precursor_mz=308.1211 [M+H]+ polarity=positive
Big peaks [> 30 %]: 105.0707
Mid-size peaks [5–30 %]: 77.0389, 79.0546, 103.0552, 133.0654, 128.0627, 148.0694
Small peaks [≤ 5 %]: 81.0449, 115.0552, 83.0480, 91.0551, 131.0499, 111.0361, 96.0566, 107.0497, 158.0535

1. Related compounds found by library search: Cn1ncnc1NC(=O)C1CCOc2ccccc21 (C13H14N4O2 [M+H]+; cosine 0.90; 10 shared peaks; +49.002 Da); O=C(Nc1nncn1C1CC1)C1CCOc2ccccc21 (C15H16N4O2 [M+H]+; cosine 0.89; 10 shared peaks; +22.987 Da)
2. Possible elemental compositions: C15H15F2N3O2 (+1.9 ppm), C8H20F3N5S2 (+8.5 ppm), C10H13F4N7 (-9.9 ppm); 39 CHNOPSFCl formulas within 10 ppm
3. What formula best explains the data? C15H15F2N3O2
4. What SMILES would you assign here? O=C(Nc1ccn(CC(F)F)n1)C1CCOc2ccccc21
5. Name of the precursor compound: N-[1-(2,2-difluoroethyl)-1H-pyrazol-3-yl]-3,4-dihydro-2H-1-benzopyran-4-carboxamide
6. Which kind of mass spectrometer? Bruker timsTOF Pro 2
7. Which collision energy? 60 eV
8. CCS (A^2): 169.1
